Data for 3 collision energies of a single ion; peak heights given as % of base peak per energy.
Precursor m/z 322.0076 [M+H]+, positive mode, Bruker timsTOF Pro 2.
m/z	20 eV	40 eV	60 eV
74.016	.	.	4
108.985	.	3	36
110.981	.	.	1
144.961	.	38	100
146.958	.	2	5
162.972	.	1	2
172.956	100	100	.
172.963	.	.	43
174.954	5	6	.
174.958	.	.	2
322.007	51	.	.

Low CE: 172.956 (C7H3Cl2O+) most intense. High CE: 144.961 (C6H3Cl2+) most intense.
Question: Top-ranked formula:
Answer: C12H13Cl2NO3S
Question: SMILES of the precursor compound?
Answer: CS(=O)(=O)C1CCN(C(=O)c2cc(Cl)cc(Cl)c2)C1
